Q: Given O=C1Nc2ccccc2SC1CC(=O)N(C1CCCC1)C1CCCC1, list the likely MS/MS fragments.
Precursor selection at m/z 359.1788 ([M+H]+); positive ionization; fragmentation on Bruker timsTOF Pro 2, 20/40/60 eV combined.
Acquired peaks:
picco 164.017: 100, picco 206.028: 62, picco 136.023: 59, picco 154.160: 36, picco 359.180: 23, picco 188.017: 11, picco 86.097: 10, picco 291.117: 9, picco 150.038: 6, picco 166.014: 6, picco 178.033: 6, picco 208.025: 4, picco 160.022: 4, picco 138.018: 3, picco 109.011: 2
Ion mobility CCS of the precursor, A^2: 187.1
